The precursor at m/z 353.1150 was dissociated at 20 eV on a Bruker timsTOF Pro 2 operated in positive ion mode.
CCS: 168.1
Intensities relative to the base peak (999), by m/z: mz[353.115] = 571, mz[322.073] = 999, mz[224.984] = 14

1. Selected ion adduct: [M+H]+
2. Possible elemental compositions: C10H23Cl2FN4O4 (-0.9 ppm), C15H23F2O3PS (+1.0 ppm), C14H19F3N2O3S (+2.5 ppm), C9H15ClF2N10O (-2.7 ppm), C9H20ClF3N6OS (+4.9 ppm); 106 CHNOPSFCl formulas within 10 ppm
3. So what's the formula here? C14H19F3N2O3S
4. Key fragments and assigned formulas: 322.073 C13H15F3NO3S+
5. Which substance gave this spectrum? methyl({1-[2-(trifluoromethoxy)benzenesulfonyl]piperidin-4-yl}methyl)amine
6. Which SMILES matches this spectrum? CNCC1CCN(S(=O)(=O)c2ccccc2OC(F)(F)F)CC1
